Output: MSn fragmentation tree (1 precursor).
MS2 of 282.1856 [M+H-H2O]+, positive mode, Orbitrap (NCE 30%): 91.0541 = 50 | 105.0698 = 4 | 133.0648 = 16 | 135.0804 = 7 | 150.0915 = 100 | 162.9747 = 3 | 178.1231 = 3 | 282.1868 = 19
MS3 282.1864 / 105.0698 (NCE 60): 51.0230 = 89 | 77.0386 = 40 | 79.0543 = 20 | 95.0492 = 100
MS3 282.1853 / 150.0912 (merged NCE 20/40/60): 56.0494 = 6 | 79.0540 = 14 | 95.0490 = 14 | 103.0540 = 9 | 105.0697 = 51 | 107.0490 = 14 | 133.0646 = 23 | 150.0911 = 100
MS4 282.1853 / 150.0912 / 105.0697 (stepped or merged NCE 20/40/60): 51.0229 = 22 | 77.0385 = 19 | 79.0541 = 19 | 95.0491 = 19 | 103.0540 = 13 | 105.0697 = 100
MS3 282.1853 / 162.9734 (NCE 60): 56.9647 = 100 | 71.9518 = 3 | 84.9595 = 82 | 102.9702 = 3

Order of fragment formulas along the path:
C19H24NO+, minus C11H15NO gives C8H9+
C19H24NO+, minus C10H12 gives C9H12NO+, minus CH3NO gives C8H9+
Question: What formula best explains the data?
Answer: C19H25NO2
Question: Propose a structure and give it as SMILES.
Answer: CC(CCc1ccccc1)NC(C)C(O)c1ccc(O)cc1
Question: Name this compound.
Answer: Lopac-N-153
